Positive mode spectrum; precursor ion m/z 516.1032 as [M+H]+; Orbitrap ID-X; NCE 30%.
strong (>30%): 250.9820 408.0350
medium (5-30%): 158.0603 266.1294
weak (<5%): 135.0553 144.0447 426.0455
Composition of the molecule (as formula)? C26H22BrN5O2
Inferred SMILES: n1c(C)[nH]c2cc(Br)c(CN(CC#C)c3ccc(C(=O)NCc4cccnc4)cc3)cc2c1=O
